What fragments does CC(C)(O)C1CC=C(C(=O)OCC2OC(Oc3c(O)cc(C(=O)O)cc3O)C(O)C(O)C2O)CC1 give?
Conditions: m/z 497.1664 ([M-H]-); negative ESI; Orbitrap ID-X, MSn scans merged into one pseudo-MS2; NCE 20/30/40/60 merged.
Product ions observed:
- Strong, above 30% of base peak: 125.0242 / 169.0141
- Medium, 5-30%: 51.0239 / 69.0345 / 79.0189 / 81.0346 / 97.0295 / 124.0166
- Weak, below 5%: 41.0031 / 67.0188 / 107.0139 / 497.1638
